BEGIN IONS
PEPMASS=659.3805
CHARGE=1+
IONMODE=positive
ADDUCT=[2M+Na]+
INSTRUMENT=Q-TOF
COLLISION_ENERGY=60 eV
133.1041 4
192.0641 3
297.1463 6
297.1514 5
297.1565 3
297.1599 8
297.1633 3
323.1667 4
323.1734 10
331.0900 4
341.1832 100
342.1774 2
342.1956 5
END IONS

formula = C18H26N2O3
smiles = Cc1cc(C)c(CNC(=O)C(NC(=O)C2CC2)C(C)O)c(C)c1
